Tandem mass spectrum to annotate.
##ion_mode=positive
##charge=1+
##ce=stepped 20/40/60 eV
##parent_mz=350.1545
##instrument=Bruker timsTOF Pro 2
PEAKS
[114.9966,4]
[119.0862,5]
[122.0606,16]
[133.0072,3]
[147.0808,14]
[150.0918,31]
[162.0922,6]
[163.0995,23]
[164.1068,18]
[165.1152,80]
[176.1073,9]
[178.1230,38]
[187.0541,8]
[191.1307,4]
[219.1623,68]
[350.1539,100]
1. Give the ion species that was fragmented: [M+H]+
2. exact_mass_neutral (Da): 349.1460
3. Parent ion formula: C17H24N3O3S+
4. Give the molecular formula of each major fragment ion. 165.1152 C10H15NO+; 164.1068 C10H14NO+; 163.0995 C10H13NO+; 162.0922 C10H12NO+; 150.0918 C9H12NO+; 147.0808 C10H11O+; 119.0862 C9H11+; 114.9966 C3H3N2OS+
5. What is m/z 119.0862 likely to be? C9H11+
6. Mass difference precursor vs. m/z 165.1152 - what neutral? C7H9N2O2S
7. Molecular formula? C17H23N3O3S
8. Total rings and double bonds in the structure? 8
9. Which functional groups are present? phenol; aniline nitrogen; sulfonamide; benzene ring; pyrazole
10. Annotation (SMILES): CC(C)(C)c1cccc(NS(=O)(=O)c2cnn(C3CCC3)c2)c1O
